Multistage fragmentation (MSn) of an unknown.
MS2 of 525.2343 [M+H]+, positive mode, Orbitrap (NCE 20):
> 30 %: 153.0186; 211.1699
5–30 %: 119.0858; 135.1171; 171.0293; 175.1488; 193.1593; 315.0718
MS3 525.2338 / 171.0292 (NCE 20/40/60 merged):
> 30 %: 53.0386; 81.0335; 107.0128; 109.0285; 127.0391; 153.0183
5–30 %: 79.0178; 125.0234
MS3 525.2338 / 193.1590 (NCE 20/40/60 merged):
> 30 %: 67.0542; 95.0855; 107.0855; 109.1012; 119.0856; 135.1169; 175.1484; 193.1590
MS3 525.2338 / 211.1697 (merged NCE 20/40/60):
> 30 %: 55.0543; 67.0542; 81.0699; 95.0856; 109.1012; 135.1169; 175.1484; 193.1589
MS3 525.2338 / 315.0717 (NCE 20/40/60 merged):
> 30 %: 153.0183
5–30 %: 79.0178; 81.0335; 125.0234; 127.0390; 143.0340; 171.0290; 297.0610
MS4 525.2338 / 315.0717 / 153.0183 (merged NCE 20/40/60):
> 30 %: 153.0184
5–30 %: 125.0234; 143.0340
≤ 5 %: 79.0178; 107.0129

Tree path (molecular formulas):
C26H37O11+, minus C19H30O6 gives C7H7O5+
C26H37O11+, minus C13H16O10 gives C13H21O+
C26H37O11+, minus C13H14O9 gives C13H23O2+
C26H37O11+, minus C13H22O2 gives C13H15O9+, minus C6H10O5 gives C7H5O4+
formula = C26H36O11
smiles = CC1=CC(=O)CC(C)(C)C1CCC(C)OC1OC(COC(=O)c2cc(O)c(O)c(O)c2)C(O)C(O)C1O
